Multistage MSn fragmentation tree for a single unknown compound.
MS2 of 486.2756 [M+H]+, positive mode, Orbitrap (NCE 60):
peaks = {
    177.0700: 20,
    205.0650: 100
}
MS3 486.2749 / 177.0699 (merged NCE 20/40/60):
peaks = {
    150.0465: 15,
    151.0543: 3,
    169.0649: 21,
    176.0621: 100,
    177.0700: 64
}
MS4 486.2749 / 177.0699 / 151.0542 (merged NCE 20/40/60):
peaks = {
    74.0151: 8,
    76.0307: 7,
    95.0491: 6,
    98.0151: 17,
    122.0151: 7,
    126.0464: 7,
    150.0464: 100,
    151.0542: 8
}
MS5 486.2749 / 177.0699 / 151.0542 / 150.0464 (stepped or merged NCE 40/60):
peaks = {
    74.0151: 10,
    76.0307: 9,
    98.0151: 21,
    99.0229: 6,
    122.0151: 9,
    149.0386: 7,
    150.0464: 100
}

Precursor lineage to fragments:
C30H36N3O3+, minus C16H27N3O3 gives C14H9+, minus C2H2 gives C12H7+, minus H gives C12H6+
formula: C30H35N3O3
class: Benzenoids > Anthracenes > Anthracenecarboxylic acids and derivatives
smiles: C1CC(N2CCCC(C(=O)N3CCOCC3)C2)CCN1C(=O)c1c2ccccc2cc2ccccc12
